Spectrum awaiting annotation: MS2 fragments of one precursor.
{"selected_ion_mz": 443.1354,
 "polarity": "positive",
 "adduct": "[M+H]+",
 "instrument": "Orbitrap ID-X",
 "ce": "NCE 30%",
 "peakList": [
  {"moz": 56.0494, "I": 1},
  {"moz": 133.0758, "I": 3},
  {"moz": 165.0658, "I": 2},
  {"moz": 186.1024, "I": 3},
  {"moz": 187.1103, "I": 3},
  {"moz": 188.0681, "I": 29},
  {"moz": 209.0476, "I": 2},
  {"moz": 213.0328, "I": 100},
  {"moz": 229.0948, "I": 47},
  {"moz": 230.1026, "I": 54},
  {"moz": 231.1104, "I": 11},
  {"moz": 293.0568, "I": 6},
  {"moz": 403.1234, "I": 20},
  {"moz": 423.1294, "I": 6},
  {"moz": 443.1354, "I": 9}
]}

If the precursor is [M+H]+, then M = 443.1354 - 1.0073 = 442.1281 Da.
The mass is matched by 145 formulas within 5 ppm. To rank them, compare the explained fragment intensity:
C15H20F2N10S2 -0.1 ppm, 100%
C14H22ClF3N8OS +0.8 ppm, 100%
C13H22F3N8O2PS +1.2 ppm, 100%
C19H21F3N4O3S -1.2 ppm, 98%
Peak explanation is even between C19H21F3N4O3S and C15H20F2N10S2. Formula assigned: C19H21F3N4O3S (-1.2 ppm, RDBE 10).
Fragment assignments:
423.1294 C19H21F2N4O3S+, loss of hydrogen fluoride (FH)
403.1234 C19H20FN4O3S+, loss of F2H2
293.0568 C11H12F3N2O2S+, loss of C8H10N2O
231.1104 C11H14F3N2+, loss of C8H8N2O3S
229.0948 C11H12F3N2+, loss of C8H10N2O3S
213.0328 C8H9N2O3S+, loss of C11H13F3N2
188.0681 C9H9F3N+, loss of C10H13N3O3S
Which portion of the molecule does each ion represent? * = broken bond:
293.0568 *S(=O)(=O)N1CCN(c2cccc(C(F)(F)F)c2)CC1
231.1104 *N1CCN(c2cccc(C(F)(F)F)c2)CC1
229.0948 *N1CCN(c2cccc(C(F)(F)F)c2)CC1
213.0328 *S(=O)(=O)c1cc2n(c1)CCCNC2=O
Answer: 8-({4-[3-(TRIFLUOROMETHYL)PHENYL]PIPERAZIN-1-YL}SULFONYL)-1H,2H,3H,4H,5H-PYRROLO[1,2-A][1,4]DIAZEPIN-1-ONE; C19H21F3N4O3S; O=C1NCCCn2cc(S(=O)(=O)N3CCN(c4cccc(C(F)(F)F)c4)CC3)cc21
